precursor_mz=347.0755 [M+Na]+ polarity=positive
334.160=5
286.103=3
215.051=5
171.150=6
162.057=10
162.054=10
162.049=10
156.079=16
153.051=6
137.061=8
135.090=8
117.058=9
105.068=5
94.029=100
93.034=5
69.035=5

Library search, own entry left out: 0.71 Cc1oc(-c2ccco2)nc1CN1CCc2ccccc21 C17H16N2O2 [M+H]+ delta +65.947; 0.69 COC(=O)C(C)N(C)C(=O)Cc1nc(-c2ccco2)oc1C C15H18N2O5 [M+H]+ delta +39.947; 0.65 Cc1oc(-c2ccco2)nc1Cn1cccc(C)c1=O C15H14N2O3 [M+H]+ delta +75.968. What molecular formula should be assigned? C16H12N4O4. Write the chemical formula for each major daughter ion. 117.058 C8H7N+; 94.029 C5H4NO+; 69.035 C4H5O+. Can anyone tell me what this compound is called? 4-{[2-(furan-2-yl)-5-methyl-1,3-oxazol-4-yl]methyl}-3-(pyridin-2-yl)-4,5-dihydro-1,2,4-oxadiazol-5-one. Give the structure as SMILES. Cc1oc(-c2ccco2)nc1Cn1c(-c2ccccn2)noc1=O. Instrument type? Bruker timsTOF Pro 2. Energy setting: 60 eV. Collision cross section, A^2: 176.9.
